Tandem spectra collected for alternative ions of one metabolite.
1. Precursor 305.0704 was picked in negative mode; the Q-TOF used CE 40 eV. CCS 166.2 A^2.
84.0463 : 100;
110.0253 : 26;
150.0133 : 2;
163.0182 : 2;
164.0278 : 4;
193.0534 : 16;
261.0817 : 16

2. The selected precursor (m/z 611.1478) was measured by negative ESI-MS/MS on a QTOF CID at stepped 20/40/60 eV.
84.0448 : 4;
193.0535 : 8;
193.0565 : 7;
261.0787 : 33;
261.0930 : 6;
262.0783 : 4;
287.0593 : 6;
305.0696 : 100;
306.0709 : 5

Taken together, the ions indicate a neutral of 306.0777 from 305.0704 as [M-H]-, 306.0775 from 611.1478 as [2M-H]-.
Based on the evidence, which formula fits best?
C15H15ClN2O3
What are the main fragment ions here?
from the [2M-H]- precursor, 305.0696 C15H14ClN2O3-, 287.0593 C15H12ClN2O2-, 193.0535 C10H10ClN2-, 84.0448 C4H6NO-
Any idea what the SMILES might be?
O=C(O)C1CC1C(=O)NCCc1c[nH]c2ccc(Cl)cc12
What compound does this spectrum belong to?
2-{[2-(5-chloro-1H-indol-3-yl)ethyl]carbamoyl}cyclopropane-1-carboxylic acid
